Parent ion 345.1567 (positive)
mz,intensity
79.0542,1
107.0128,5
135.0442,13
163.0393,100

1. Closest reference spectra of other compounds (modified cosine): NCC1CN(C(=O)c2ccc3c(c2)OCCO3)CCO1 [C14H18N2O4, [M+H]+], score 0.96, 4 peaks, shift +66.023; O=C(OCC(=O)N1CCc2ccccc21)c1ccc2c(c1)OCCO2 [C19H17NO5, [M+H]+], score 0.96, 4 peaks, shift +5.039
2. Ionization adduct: [M+H]+
3. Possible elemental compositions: C15H25N2O5P (-2.0 ppm), C17H20N4O4 (+2.8 ppm), C9H25ClN8O2S (-4.5 ppm), C15H19F3N4O2 (+9.9 ppm); 62 CHNOPSFCl formulas within 10 ppm
4. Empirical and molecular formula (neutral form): C17H20N4O4
5. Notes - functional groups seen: amide, methoxy, benzene ring, pyrrolidine
6. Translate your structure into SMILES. c1c(C(=O)N2CC(OC)C(c3cn(C)nn3)C2)ccc2c1OCCO2
7. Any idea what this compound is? 4-[(3S,4S)-1-(2,3-dihydro-1,4-benzodioxine-6-carbonyl)-4-methoxypyrrolidin-3-yl]-1-methyl-1H-1,2,3-triazole
8. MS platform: Bruker timsTOF Pro 2
9. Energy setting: 40 eV
10. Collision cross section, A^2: 181.5
